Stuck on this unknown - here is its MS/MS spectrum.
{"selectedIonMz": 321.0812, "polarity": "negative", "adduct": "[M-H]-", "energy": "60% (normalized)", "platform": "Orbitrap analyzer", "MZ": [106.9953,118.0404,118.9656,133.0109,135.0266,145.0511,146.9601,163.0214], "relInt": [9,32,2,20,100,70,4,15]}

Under [M-H]-, neutral M equals 321.0812 + 1.0073 = 322.0885 Da.
5 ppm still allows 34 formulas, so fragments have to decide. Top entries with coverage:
C17H14N4OS -1.1 ppm, 98%
C9H16ClFN8S -2.0 ppm, 98%
C14H15FN4O2S -4.7 ppm, 98%
Tie-break: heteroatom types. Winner C17H14N4OS (-1.1 ppm, RDBE 13); runner-up C9H16ClFN8S needs more element kinds.
Observed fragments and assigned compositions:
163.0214 C9H7OS-, loss of C8H6N4
145.0511 C7H5N4-, loss of C10H8OS
135.0266 C8H7S-, loss of C9H6N4O
133.0109 C8H5S-, loss of C9H8N4O
106.9953 C6H3S-, loss of C11H10N4O
Give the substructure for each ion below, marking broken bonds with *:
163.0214 *C(c1ccsc1)c1ccco1
145.0511 *Nc1ncnc2ncccc12
106.9953 *CC(*)c1ccsc1
Note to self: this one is c1coc(C(CNc2ncnc3ncccc23)c2ccsc2)c1, C17H14N4OS.
